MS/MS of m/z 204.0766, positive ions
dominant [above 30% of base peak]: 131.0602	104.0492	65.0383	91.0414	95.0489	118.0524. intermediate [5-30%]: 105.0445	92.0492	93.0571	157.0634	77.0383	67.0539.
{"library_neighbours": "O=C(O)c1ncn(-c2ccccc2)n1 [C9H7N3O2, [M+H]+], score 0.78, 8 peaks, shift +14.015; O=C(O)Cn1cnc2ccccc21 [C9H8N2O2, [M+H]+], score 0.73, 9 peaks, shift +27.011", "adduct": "[M+H]+", "formula": "C10H9N3O2", "fragments": "157.0634 C9H7N3+", "rdbe": "8", "groups": "carboxylic acid; pyrazole; pyrimidine", "smiles": "O=C(O)c1cc2nccc(C3CC3)n2n1", "instrument": "Orbitrap ID-X", "collision_energy": "NCE 60"}
